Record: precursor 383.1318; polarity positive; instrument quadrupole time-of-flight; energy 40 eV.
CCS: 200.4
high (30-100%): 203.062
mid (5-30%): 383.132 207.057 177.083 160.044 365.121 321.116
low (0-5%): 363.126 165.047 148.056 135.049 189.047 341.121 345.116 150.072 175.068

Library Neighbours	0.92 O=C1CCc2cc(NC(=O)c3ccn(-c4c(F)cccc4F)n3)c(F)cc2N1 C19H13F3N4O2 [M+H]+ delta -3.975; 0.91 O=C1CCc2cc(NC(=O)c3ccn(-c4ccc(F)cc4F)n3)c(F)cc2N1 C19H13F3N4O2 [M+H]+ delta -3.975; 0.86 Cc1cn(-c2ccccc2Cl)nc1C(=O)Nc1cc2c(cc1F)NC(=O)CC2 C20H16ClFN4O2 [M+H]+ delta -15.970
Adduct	[M+H]+
Neutral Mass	382.1241
Candidate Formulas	C15H22N6O2S2 (-0.1 ppm), C12H18ClF3N8O (+0.3 ppm), C20H16F2N4O2 (+1.0 ppm), C12H24Cl2N8S (+6.2 ppm); 137 CHNOPSFCl formulas within 10 ppm
Formula	C20H16F2N4O2
Precursor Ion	C20H17F2N4O2+
Neutral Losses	H2O (water) to 365.121, FH (hydrogen fluoride) to 363.126
Groups	amide, lactam, benzene ring, pyrazole, aryl fluoride
Smiles	c1c(F)ccc(-n2ccc(C(=O)Nc3cc4c(cc3F)NC(=O)CC4)n2)c1C
